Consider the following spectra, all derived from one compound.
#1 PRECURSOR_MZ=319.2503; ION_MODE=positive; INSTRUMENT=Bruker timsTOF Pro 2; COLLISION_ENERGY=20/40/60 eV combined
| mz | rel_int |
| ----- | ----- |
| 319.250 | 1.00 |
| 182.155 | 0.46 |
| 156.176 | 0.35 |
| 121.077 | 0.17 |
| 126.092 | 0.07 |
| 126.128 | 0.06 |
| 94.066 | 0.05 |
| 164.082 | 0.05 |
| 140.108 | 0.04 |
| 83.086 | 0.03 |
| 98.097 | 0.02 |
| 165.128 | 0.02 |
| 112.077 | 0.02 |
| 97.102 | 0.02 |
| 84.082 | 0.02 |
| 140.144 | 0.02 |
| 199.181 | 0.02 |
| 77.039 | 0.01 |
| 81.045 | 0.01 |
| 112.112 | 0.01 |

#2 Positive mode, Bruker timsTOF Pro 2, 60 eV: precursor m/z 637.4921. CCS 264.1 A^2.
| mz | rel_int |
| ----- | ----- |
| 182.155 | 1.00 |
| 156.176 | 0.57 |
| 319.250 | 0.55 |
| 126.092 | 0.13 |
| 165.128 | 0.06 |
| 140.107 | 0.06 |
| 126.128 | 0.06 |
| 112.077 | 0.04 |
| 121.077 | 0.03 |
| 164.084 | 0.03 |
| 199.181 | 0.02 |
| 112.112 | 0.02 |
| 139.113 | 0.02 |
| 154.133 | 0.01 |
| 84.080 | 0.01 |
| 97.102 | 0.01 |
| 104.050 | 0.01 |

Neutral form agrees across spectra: 318.2430 from 319.2503 as [M+H]+, 318.2424 from 637.4921 as [2M+H]+.
Formula: C18H30N4O
Fragments: from the [2M+H]+ precursor, 319.250 C18H31N4O+; 182.155 C11H20NO+; 165.128 C11H17O+; 156.176 C10H22N+; 126.092 C7H12NO+
Smiles: CCC1(CC)CCCN(C(=O)NC2CCc3[nH]ncc3C2)CC1
